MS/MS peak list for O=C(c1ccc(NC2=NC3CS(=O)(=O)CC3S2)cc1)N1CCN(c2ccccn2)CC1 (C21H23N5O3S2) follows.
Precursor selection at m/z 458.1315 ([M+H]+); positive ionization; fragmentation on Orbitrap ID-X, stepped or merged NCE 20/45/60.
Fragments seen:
less abundant, 5-30%	236.038
abundant, >30%	146.060 [C9H8NO+] 295.020 [C12H11N2O3S2+] 458.131 [C21H24N5O3S2+]
